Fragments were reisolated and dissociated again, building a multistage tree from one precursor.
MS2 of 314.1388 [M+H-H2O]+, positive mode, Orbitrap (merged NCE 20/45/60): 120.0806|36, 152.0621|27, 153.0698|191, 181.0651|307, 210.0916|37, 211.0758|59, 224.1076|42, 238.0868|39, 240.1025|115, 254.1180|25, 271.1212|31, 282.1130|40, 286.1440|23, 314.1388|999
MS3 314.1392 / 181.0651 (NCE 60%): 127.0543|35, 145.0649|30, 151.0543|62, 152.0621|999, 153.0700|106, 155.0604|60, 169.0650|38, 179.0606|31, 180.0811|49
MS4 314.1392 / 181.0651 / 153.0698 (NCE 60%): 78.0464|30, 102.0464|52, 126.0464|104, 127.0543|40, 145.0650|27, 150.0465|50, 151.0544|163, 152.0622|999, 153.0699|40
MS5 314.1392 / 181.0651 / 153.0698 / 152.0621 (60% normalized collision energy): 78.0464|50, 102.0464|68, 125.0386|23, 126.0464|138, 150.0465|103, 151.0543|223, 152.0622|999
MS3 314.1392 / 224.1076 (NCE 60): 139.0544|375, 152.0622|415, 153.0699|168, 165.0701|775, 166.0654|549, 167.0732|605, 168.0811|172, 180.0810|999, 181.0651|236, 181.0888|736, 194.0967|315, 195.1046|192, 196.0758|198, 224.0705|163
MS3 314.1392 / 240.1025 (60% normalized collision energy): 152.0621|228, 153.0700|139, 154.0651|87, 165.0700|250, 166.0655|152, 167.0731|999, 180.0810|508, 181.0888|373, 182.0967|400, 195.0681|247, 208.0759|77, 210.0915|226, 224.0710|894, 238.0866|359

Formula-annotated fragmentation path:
C18H20NO4+, minus C5H11NO3 gives C13H9O+, minus CO gives C12H9+, minus H gives C12H8+
C18H20NO4+, minus C3H6O3 gives C15H14NO+
C18H20NO4+, minus C3H6O2 gives C15H14NO2+
{"formula": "C18H21NO5", "np_class": "Alkaloids / Tyrosine alkaloids", "name": "Tazettine", "smiles": "COC1C=CC23c4cc5c(cc4COC2(O)CN(C)C3C1)OCO5"}
